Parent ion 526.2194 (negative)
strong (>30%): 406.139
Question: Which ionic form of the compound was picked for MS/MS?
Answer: [M+HCOO]-
Question: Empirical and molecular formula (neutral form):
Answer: C26H31N3O6
Question: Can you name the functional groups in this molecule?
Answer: amide, carbamate, benzene ring
Question: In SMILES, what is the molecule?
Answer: CC(NC(=O)C1Cc2ccccc2CN1C(=O)OC(C)(C)C)C(=O)Nc1ccc2c(c1)OCCO2
Question: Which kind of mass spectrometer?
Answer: Orbitrap ID-X
Question: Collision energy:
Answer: 20% (normalized)
